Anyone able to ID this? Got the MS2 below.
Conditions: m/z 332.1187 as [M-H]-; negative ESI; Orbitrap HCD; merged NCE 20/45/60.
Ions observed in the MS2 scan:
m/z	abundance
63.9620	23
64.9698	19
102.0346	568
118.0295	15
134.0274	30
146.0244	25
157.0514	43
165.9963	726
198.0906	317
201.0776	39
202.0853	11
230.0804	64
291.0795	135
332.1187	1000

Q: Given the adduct [M-H]-, what is the neutral mass? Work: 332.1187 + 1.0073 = 333.1260 Da.
30 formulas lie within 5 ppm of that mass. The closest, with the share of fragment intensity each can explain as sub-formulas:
C15H19N5O2S +0.1 ppm, 100%
C10H20ClN9S +2.7 ppm, 71%
C12H20FN5O3S -3.3 ppm, 77%
C13H24N3O3PS -4.9 ppm, 92%
Anyone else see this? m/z 157.0514 fits C8H5N4- from C15H19N5O2S but nothing from C13H24N3O3PS.
Looks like C15H19N5O2S is the answer: fragments fit, +0.1 ppm, RDBE 9.
Assign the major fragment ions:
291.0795 C12H13N5O2S-, loss of C3H5
198.0906 C11H10N4-, loss of C4H8NO2S
165.9963 C7H4NO2S-, loss of C8H14N4
157.0514 C8H5N4-, loss of C7H13NO2S
All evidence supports C15H19N5O2S with the connectivity [nH]1nc(NCC=C)nc1-c1cccc(S(=O)(=O)N2CCCC2)c1.
